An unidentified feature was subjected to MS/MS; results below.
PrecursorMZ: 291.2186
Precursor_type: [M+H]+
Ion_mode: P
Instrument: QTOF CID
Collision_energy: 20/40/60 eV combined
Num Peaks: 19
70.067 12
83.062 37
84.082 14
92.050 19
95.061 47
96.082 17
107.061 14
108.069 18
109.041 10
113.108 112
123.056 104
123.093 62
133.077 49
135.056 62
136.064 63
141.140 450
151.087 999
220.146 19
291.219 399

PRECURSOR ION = C16H27N4O+
FRAGMENTS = 151.087 C8H11N2O+, 141.140 C8H17N2+, 136.064 C7H8N2O+, 135.056 C7H7N2O+, 133.077 C8H9N2+, 123.093 C7H11N2+, 123.056 C6H7N2O+, 113.108 C6H13N2+
FORMULA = C16H26N4O
SMILES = Cc1n[nH]c(C(C)C)c1C(=O)N1CCC(N2CCCC2)C1
